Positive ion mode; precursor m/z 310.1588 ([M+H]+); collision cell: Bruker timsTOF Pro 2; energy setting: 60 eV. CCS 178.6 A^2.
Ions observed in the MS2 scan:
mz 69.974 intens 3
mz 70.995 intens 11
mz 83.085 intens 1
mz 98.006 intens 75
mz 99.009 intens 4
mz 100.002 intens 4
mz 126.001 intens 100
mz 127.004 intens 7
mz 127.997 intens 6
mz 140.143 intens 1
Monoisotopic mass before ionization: 309.1511. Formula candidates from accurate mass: C15H23N3O2S (+1.4 ppm), C14H25ClFNO3 (+2.7 ppm), C20H20FNO (-4.4 ppm), C14H28ClNO2S (-4.5 ppm), C7H19F4N7O2 (-6.8 ppm); 26 CHNOPSFCl formulas within 10 ppm. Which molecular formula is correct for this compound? C15H23N3O2S. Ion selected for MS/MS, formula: C15H24N3O2S+. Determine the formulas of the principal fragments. 126.001 C5H4NOS+, 98.006 C4H4NS+. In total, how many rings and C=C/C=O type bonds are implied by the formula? 6. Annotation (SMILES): Cc1cc(C(=O)NC(C)(C)C(=O)NCC2CCCC2)ns1.
